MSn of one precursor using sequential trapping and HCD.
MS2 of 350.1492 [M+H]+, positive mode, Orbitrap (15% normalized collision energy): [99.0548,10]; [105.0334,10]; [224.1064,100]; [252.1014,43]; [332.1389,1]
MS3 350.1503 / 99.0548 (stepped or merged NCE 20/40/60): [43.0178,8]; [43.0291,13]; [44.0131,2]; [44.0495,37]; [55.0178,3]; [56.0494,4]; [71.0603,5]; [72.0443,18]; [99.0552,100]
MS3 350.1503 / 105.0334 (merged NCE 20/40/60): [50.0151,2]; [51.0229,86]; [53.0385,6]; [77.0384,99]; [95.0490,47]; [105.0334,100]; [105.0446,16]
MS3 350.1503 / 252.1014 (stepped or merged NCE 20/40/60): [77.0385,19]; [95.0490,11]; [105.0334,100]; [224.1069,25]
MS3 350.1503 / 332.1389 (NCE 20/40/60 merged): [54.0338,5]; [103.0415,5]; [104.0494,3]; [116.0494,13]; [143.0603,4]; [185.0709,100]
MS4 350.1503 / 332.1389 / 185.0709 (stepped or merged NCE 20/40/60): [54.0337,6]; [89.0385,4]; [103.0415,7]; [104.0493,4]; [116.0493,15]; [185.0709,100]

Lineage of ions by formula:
C20H20N3O3+, minus C16H13NO2 gives C4H7N2O+
C20H20N3O3+, minus C13H15N3O2 gives C7H5O+
C20H20N3O3+, minus C4H6N2O gives C16H14NO2+
C20H20N3O3+, minus H2O gives C20H18N3O2+, minus C9H9NO gives C11H9N2O+
- Molecular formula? C20H19N3O3
- Best-matching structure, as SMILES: Cc1cc(NC(=O)C(Cc2ccccc2)NC(=O)c2ccccc2)no1
